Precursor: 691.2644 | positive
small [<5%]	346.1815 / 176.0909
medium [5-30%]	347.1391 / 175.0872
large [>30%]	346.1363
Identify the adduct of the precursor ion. [2M+H]+
Chemical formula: C18H17F2N3O2
What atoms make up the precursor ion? C36H35F4N6O4+
Substructures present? amide, lactam, benzene ring, pyridine, aryl fluoride
Give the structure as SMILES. CN1C(=O)CC(NC(=O)Cc2cc(F)ccc2F)C1c1cccnc1
Instrument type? Bruker timsTOF Pro 2
Energy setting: 40 eV
CCS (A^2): 278.7
